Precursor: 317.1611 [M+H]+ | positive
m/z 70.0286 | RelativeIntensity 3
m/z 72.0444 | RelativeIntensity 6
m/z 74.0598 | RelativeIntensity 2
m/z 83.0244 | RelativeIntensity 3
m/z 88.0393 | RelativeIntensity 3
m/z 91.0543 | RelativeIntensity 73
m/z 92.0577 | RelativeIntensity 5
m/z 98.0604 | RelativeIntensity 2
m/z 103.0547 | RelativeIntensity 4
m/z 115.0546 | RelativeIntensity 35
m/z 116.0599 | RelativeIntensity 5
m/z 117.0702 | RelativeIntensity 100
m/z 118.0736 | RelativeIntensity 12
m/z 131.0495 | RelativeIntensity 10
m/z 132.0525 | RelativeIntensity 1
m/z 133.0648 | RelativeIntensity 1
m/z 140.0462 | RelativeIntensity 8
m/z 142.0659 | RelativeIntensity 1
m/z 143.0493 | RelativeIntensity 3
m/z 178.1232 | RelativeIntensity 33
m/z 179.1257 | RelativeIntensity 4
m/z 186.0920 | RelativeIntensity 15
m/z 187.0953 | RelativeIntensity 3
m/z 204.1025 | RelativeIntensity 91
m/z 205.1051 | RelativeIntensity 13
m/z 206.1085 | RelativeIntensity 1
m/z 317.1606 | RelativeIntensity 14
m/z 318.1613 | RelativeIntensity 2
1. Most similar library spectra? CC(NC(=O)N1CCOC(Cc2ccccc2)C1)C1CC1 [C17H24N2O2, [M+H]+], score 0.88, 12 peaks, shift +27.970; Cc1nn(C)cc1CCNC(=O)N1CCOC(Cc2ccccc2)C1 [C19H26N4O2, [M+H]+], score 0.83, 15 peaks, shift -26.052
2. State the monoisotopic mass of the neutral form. 316.1535
3. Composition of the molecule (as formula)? C16H20N4O3
4. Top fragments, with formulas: 204.1025 C12H14NO2+, 178.1232 C11H16NO+, 117.0702 C9H9+, 115.0546 C9H7+, 91.0543 C7H7+
5. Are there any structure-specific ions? 91.0543 = benzyl/tropylium
6. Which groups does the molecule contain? urea, benzene ring, morpholine
7. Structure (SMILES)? Cc1noc(CNC(=O)N2CCOC(Cc3ccccc3)C2)n1
8. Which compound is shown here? 2-benzyl-N-[(3-methyl-1,2,4-oxadiazol-5-yl)methyl]morpholine-4-carboxamide
9. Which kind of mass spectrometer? Bruker timsTOF Pro 2
10. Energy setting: 20/40/60 eV combined
11. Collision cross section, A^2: 171.0
